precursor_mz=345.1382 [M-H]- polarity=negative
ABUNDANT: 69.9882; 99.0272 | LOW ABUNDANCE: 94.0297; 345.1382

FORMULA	C17H22N4O2S
SMILES	CCCc1nnsc1C(=O)NC1CCC(Oc2ccccn2)CC1
INSTRUMENT	Orbitrap ID-X, MSn scans merged into one pseudo-MS2
COLLISION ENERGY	NCE 15/20/40/60 merged
